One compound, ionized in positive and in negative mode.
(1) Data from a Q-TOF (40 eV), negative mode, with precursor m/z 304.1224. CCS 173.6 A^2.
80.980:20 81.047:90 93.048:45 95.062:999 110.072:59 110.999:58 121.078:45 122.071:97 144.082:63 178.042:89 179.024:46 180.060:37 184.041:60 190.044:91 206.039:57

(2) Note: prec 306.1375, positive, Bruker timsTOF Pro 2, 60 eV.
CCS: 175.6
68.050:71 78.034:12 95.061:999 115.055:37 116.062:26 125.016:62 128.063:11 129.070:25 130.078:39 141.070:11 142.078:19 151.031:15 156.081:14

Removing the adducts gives 305.1297 from 304.1224 as [M-H]-, 305.1302 from 306.1375 as [M+H]+.
Which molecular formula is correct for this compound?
C16H20ClN3O
Formula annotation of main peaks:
from the [M+H]+ precursor, 130.078 C10H10+; 125.016 C7H6Cl+; 115.055 C9H7+; 95.061 C5H7N2+; 68.050 C4H6N+
Structure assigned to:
[(3S,4R)-4-(4-chlorophenyl)-1-[(4-methyl-1H-pyrazol-3-yl)methyl]pyrrolidin-3-yl]methanol
Which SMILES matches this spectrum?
Cc1c[nH]nc1CN1CC(CO)C(c2ccc(Cl)cc2)C1
